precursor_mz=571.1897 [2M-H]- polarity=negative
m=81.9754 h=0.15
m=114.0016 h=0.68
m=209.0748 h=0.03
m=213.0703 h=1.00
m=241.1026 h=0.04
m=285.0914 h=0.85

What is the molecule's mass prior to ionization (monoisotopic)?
286.0987
So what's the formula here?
C12H18N2O4S
Proposed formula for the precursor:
C24H35N4O8S2-
Top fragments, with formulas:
285.0914 C12H17N2O4S-, 213.0703 C9H13N2O2S-, 114.0016 C4H4NOS-, 81.9754 C3NS-
Functional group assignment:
carboxylic acid, amide, methoxy
Propose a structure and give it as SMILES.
CC(C)CN(CCC(=O)O)C(=O)c1cc(OC)ns1
MS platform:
Bruker timsTOF Pro 2
Collision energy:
40 eV
CCS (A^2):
236.0
